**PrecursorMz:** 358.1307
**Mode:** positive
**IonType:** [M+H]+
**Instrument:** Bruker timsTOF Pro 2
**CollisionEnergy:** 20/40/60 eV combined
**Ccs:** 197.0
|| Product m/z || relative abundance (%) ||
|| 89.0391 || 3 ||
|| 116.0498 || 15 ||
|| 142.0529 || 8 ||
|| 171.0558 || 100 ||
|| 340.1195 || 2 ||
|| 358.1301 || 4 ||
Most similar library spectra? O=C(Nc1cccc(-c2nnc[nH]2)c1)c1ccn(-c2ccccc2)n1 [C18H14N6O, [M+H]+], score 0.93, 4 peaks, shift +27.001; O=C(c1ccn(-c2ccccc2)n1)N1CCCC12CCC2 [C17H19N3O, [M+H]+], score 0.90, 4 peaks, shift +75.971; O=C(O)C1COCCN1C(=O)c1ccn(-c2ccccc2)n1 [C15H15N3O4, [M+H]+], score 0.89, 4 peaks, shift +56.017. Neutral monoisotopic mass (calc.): 357.1226. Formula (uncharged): C20H15N5O2. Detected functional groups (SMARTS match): amide, benzene ring, pyrazole, pyrimidine. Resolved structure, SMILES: O=C(Nc1ccc(Oc2ncccn2)cc1)c1ccn(-c2ccccc2)n1.
